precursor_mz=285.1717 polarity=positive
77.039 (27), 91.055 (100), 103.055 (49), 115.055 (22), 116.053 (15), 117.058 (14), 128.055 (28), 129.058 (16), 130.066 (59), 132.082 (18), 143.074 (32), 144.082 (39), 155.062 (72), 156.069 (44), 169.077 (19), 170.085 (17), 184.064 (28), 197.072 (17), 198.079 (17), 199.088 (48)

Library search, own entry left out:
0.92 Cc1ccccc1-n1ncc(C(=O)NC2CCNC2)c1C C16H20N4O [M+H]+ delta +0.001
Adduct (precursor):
[M+H]+
Candidate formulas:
C8H22ClFN8 (+1.5 ppm), C16H20N4O (+2.5 ppm), C11H20F4N4 (+7.1 ppm), C11H26FN2O3P (-7.3 ppm), C9H17FN10 (+7.9 ppm); 16 CHNOPSFCl formulas within 10 ppm
Which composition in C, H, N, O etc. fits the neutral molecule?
C16H20N4O
What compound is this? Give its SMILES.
Cc1ccccc1-n1ncc(C(=O)N2CCC(N)C2)c1C
Instrument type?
Bruker timsTOF Pro 2
Which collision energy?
60 eV
Collision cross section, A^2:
170.0
